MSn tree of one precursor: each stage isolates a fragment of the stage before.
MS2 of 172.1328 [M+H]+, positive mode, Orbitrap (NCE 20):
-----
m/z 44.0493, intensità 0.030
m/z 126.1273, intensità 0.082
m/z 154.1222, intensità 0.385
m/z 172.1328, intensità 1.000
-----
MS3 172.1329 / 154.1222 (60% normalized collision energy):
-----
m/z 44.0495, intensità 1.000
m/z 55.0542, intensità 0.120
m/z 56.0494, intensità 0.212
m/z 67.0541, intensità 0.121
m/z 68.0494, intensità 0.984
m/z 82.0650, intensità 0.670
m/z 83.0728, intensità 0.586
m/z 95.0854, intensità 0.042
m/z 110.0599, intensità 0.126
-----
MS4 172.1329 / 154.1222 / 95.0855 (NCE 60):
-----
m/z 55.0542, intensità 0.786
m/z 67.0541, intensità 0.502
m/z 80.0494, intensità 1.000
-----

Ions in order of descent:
C9H18NO2+, minus H2O gives C9H16NO+, minus C2H5NO gives C7H11+
Q: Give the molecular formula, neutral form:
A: C9H17NO2
Q: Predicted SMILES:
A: CC(C)(C(=O)O)C1CCCNC1
